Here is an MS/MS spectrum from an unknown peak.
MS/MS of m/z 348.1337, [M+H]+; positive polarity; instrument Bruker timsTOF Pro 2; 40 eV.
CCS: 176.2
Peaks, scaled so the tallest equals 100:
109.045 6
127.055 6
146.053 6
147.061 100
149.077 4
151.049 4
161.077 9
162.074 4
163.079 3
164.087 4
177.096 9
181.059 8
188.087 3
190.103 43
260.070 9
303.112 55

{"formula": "C15H17F4N3O2", "smiles": "O=C(N)CN1CCC(c2ccc(F)cc2)C(NC(=O)C(F)(F)F)C1"}
